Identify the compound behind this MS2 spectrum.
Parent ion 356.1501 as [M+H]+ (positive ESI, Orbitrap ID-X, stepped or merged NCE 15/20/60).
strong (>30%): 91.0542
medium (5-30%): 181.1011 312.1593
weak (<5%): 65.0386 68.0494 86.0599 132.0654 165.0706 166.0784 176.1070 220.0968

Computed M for [M+H]+: 356.1501 - 1.0073 = 355.1428
We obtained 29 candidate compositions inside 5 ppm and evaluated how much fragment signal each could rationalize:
C13H21N7O3S +0.5 ppm, 85%
C11H23FN5O5P +2.1 ppm, 97%
C20H21NO5 +2.4 ppm, 96%
C18H23F2NO2S +3.0 ppm, 95%
C10H19F2N7O5 +3.5 ppm, 99%
Equal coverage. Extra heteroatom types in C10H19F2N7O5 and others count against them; C20H21NO5 stands (+2.4 ppm, RDBE 11).
Fragment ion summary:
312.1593 C19H22NO3+, loss of carbon dioxide (CO2)
220.0968 C12H14NO3+, loss of C8H8O2
132.0654 C5H10NO3+, loss of C15H12O2
91.0542 C7H7+, loss of C13H15NO5; benzyl/tropylium
In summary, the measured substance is O=C(OCc1ccccc1)C1CC(O)CN1C(=O)OCc1ccccc1, of composition C20H21NO5.
